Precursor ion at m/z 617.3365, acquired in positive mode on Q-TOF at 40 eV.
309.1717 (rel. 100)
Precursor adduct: [2M+H]+. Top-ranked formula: C18H20N4O. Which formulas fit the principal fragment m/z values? 309.1717 C18H21N4O+.
